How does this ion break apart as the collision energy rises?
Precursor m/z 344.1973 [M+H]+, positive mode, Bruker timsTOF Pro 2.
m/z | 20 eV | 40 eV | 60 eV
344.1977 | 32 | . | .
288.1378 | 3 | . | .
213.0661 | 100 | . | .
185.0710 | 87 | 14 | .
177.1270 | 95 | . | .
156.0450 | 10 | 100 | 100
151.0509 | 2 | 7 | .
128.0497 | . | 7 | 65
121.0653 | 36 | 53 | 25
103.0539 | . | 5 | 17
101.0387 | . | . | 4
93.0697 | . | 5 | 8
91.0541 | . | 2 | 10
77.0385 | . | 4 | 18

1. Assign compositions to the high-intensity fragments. 177.1270 C12H17O+; 156.0450 C10H6NO+; 128.0497 C9H6N+; 121.0653 C8H9O+; 103.0539 C8H7+; 91.0541 C7H7+; 77.0385 C6H5+
2. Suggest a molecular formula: C19H25N3O3
3. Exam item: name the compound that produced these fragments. 5,6-dimethyl-N-{2-[4-(2-methylpropoxy)phenyl]ethyl}-3-oxo-2,3-dihydropyridazine-4-carboxamide
4. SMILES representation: Cc1n[nH]c(=O)c(C(=O)NCCc2ccc(OCC(C)C)cc2)c1C
